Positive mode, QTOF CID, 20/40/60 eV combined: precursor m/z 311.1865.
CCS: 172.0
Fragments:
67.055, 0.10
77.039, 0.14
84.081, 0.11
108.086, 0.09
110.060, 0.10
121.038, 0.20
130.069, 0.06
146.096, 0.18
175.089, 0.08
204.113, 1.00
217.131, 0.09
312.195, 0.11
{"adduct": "[M+H]+", "diagnostic_ions": "84.081 = tetrahydropyridinium (piperidine type); 77.039 = phenyl", "formula": "C18H22N4O", "smiles": "C1CN(C(=O)Nc2ccncc2)CCC1N(C)c1ccccc1"}
